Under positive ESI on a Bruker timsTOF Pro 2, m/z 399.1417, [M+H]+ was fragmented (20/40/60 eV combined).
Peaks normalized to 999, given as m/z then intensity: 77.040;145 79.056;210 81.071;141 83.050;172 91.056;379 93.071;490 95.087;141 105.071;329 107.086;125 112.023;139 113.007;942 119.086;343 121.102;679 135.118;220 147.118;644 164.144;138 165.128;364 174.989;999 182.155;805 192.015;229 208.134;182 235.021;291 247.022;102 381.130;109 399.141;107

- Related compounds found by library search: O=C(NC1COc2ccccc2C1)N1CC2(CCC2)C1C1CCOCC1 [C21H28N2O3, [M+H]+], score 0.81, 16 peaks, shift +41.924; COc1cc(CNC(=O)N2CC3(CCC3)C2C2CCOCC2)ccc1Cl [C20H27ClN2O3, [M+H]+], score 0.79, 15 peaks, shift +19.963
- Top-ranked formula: C18H26N2O4S2
- Give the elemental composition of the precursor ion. C18H27N2O4S2+
- Assign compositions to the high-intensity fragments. 182.155 C11H20NO+, 174.989 C6H7O2S2+, 165.128 C11H17O+, 147.118 C11H15+, 121.102 C9H13+, 119.086 C9H11+, 93.071 C7H9+, 91.056 C7H7+
- Elucidated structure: CS(=O)(=O)c1ccc(CNC(=O)N2CC3(CCC3)C2C2CCOCC2)s1
- What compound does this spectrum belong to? N-[(5-methanesulfonylthiophen-2-yl)methyl]-1-(oxan-4-yl)-2-azaspiro[3.3]heptane-2-carboxamide
